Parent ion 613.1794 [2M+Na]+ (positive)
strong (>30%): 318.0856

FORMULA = C16H13N3O3
FRAGMENTS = 318.0856 C16H13N3NaO3+
INSTRUMENT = Bruker timsTOF Pro 2
COLLISION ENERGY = 20 eV
CCS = 223.9
